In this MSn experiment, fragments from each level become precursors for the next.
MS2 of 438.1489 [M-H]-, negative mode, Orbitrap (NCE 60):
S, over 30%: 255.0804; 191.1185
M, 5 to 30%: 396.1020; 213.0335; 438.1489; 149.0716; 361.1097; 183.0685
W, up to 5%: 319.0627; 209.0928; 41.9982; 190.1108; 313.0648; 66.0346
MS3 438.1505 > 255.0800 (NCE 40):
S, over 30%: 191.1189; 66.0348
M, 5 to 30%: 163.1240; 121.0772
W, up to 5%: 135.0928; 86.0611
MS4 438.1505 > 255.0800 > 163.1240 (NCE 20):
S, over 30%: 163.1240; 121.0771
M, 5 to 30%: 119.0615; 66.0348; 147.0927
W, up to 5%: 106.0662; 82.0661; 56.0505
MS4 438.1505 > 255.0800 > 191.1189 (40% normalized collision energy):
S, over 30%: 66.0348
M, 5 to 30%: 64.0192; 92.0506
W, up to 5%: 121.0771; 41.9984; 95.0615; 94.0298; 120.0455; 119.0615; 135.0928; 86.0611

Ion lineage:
C23H24N3O4S- -(C12H9NO)-> C11H15N2O3S- -(CO3S)-> C10H15N2-
C23H24N3O4S- -(C12H9NO)-> C11H15N2O3S- -(O2S)-> C11H15N2O-
Q: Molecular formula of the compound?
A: C23H25N3O4S
Q: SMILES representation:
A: CC(C)N1CCCn2cc(S(=O)(=O)Nc3ccc(Oc4ccccc4)cc3)cc2C1=O
Q: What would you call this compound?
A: 1-OXO-N-(4-PHENOXYPHENYL)-2-(PROPAN-2-YL)-1H,2H,3H,4H,5H-PYRROLO[1,2-A][1,4]DIAZEPINE-8-SULFONAMIDE
